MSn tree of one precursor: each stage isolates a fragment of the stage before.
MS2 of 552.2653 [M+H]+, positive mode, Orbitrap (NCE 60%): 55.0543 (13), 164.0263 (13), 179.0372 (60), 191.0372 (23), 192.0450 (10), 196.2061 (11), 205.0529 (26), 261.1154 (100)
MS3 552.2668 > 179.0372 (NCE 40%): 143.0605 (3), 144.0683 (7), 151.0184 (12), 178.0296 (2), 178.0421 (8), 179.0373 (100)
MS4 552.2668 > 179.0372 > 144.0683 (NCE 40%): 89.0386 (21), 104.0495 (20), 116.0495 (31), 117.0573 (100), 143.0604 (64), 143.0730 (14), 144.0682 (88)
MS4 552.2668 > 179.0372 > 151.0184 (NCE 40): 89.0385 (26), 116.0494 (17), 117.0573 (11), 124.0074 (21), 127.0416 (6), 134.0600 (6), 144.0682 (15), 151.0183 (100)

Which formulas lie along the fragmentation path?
C31H40Cl2N5+ -(C22H32ClN3)-> C9H8ClN2+ -(Cl)-> C9H8N2+
C31H40Cl2N5+ -(C22H32ClN3)-> C9H8ClN2+ -(CH2N)-> C8H6ClN+
Question: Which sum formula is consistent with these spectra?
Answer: C31H39Cl2N5
Question: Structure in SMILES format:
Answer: CN(CCCCCCNc1ccnc2cc(Cl)ccc12)CCCCCCNc1ccnc2cc(Cl)ccc12
